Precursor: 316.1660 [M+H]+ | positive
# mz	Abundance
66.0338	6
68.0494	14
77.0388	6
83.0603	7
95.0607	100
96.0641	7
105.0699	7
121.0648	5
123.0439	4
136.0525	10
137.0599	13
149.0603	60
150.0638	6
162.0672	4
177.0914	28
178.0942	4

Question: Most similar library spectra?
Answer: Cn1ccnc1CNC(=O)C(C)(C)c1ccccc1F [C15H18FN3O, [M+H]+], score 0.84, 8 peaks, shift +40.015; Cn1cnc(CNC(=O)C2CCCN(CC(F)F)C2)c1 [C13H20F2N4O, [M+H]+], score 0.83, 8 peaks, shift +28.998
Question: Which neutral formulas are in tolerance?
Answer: C9H23ClFN7O2 (+0.5 ppm), C17H21N3O3 (+1.4 ppm), C13H27ClFNO4 (-8.1 ppm); 34 CHNOPSFCl formulas within 10 ppm
Question: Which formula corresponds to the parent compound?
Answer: C17H21N3O3
Question: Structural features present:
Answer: amide, benzene ring, pyrazole
Question: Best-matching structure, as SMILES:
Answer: Cc1n[nH]cc1CNC(=O)C(C)(C)c1ccc2c(c1)OCCO2
Question: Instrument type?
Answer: Bruker timsTOF Pro 2
Question: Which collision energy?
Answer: 60 eV
Question: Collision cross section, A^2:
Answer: 175.5
